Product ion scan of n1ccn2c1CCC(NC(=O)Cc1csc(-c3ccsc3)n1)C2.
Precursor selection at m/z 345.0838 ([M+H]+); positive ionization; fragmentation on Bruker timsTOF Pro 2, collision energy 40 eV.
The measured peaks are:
121.076:100 179.994:99 138.104:61 164.082:56 119.061:47 95.061:40 207.992:30 139.086:27 106.054:24 345.086:23 82.054:14
